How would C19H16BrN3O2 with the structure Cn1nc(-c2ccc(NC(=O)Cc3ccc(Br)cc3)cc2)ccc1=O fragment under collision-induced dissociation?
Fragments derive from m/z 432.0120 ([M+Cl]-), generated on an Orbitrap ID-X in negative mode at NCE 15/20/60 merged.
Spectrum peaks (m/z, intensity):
strong (>30%): 78.9182 396.0347
medium (5-30%): 168.9644
